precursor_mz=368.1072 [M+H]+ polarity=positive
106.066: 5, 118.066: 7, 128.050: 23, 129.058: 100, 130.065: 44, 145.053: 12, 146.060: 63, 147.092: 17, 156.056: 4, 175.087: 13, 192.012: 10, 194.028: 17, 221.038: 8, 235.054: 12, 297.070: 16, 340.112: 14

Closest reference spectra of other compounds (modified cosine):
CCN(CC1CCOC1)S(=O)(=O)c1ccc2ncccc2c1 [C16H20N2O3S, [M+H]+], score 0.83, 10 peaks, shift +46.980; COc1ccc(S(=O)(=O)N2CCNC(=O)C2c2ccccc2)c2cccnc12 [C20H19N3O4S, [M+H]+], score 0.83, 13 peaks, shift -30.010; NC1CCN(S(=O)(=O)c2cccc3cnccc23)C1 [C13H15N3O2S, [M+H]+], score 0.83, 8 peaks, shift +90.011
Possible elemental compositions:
C19H17N3O3S (+2.3 ppm), C13H25ClF3NOS2 (-5.2 ppm), C14H23FNO5PS (-5.3 ppm), C13H19ClF5NO3 (+7.0 ppm), C12H19F5NO4P (+7.5 ppm); 117 CHNOPSFCl formulas within 10 ppm
From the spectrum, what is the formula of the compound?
C19H17N3O3S
Annotate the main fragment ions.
147.092 C9H11N2+, 146.060 C9H8NO+, 130.065 C9H8N+, 129.058 C9H7N+, 128.050 C9H6N+
Molecular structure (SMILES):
O=C1NCCN(S(=O)(=O)c2cccc3cnccc23)C1c1ccccc1
Instrument:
Bruker timsTOF Pro 2
Energy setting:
40 eV
Collision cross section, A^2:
182.7
